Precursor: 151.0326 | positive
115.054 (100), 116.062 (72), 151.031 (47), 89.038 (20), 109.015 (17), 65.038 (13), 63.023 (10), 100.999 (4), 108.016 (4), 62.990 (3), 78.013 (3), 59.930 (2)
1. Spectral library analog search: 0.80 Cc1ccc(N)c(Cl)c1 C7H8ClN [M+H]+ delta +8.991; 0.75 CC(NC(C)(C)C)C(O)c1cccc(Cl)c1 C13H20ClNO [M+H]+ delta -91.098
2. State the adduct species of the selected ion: [M+H-2H2O]+
3. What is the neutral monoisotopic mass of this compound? 186.0463
4. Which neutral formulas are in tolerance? C5H4F2N6 (-0.5 ppm), C7H10N2O2S (+0.8 ppm), C7H7F5 (-1.8 ppm), C6H12ClFO3 (+3.0 ppm), C5H12FO4P (+3.9 ppm); 6 CHNOPSFCl formulas within 5 ppm
5. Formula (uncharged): C7H10N2O2S
6. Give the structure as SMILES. CN(C)C(C(=O)O)c1cscn1
7. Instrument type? Orbitrap ID-X, MSn scans merged into one pseudo-MS2
8. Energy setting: merged NCE 20/30/40/60
